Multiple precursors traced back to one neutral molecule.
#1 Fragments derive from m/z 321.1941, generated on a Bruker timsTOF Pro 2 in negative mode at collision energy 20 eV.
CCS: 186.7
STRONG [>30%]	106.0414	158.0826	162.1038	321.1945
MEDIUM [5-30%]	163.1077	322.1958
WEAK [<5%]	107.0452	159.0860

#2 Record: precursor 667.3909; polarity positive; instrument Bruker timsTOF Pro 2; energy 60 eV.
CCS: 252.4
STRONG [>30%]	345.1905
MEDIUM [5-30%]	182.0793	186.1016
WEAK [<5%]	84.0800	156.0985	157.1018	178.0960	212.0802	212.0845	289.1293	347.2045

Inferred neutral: 322.2014 from 321.1941 as [M-H]-; 322.2008 from 667.3909 as [2M+Na]+
Question: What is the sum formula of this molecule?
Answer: C16H26N4O3
Question: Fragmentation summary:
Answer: from the [2M+Na]+ precursor, 345.1905 C16H26N4NaO3+, 182.0793 C7H13NNaO3+
Question: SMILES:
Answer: COCCC(C)(O)CNC(=O)Nc1cc(C#N)cn1C(C)(C)C
